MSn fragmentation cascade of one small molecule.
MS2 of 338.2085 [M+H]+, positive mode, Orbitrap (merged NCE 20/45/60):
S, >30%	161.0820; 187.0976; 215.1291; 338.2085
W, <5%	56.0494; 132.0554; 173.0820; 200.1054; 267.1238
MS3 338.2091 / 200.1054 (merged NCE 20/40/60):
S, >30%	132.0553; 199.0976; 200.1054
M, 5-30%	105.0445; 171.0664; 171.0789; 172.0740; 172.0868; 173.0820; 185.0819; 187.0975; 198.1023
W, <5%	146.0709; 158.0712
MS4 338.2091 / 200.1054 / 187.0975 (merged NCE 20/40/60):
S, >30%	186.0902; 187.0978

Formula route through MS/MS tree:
C18H24N7+, minus C7H12N3 gives C11H12N4+, minus CH gives C10H11N4+
What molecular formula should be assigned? C18H23N7. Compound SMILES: c1nc(N2CCCC(N(C)c3ncc(C)cn3)C2)c2ccn(C)c2n1.
